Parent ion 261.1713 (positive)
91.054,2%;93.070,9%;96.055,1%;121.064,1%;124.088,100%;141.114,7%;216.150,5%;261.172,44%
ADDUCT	[M+H-NH3]+
NEUTRAL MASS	277.1903
FORMULA	C14H23N5O
PRECURSOR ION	C14H21N4O+
SMILES	C1C(N)C2CC(C(=O)NCc3nn(CC)nc3C)CC12
NAME	6-amino-N-[(2-ethyl-5-methyl-2H-1,2,3-triazol-4-yl)methyl]bicyclo[3.2.0]heptane-3-carboxamide
INSTRUMENT	Bruker timsTOF Pro 2
COLLISION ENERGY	20 eV
CCS	164.0
